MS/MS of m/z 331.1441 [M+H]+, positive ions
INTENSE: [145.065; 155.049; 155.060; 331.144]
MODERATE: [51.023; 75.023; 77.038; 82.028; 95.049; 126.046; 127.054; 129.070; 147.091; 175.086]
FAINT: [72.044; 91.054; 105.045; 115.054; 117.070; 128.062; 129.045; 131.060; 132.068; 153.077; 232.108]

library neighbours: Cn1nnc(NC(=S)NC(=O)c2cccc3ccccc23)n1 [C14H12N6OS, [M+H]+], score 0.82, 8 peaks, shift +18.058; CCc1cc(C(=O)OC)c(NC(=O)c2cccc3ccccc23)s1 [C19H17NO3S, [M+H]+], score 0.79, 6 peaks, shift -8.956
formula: C21H18N2O2
smiles: CN1C(=O)CCc2cc(NC(=O)c3cccc4ccccc34)ccc21
instrument: Orbitrap ID-X, MSn scans merged into one pseudo-MS2
collision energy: merged NCE 20/40/45/60
